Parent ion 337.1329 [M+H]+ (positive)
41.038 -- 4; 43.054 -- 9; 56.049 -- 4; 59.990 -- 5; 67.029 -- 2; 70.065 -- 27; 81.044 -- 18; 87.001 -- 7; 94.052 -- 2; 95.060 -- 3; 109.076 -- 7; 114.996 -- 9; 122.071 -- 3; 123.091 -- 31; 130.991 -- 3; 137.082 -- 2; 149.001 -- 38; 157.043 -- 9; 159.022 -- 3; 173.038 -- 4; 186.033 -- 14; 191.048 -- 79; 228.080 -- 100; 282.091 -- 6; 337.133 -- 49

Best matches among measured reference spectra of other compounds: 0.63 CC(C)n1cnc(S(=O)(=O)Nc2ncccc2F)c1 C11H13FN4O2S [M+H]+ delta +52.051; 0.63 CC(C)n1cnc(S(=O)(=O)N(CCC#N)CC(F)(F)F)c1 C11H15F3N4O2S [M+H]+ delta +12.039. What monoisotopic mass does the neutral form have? 336.1256. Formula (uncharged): C15H20N4O3S. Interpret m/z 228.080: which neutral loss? C6H7NO. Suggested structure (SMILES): Cc1cc(OC2CN(S(=O)(=O)c3cn(C(C)C)cn3)C2)ccn1. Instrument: Orbitrap ID-X. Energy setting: NCE 20/30/60 merged.
